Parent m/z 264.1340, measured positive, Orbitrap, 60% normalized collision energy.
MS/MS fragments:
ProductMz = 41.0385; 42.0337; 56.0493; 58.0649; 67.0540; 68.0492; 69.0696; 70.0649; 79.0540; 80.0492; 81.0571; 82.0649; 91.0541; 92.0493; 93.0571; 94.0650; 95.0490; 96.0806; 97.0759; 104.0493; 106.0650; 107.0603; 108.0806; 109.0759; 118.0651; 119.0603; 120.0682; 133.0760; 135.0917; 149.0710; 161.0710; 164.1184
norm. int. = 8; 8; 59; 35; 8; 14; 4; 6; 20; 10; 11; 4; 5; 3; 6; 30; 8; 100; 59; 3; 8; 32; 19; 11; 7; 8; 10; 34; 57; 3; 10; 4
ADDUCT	[M+H]+
FORMULA	C13H17N3O3
SMILES	Cc1c(C2C(C(=O)O)CC(=O)N2C2CC2)cnn1C
